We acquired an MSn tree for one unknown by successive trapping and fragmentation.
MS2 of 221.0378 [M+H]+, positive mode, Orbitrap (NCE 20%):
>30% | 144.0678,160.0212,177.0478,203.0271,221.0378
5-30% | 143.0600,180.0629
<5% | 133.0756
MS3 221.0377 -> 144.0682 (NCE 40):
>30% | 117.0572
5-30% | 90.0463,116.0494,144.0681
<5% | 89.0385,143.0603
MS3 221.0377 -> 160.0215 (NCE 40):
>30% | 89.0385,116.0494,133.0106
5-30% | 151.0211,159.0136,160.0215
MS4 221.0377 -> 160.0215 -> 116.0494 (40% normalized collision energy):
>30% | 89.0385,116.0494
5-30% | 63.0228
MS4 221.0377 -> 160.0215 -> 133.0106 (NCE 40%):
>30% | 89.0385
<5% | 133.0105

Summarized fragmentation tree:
C10H9N2O2S+ -(CH3NO2)-> C9H6NS+ -(CS)-> C8H6N+
C10H9N2O2S+ -(CH3NO2)-> C9H6NS+ -(CHN)-> C8H5S+
1. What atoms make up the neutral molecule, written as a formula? C10H8N2O2S
2. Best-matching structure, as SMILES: Nc1c(-c2ccccc2)nsc1C(=O)O
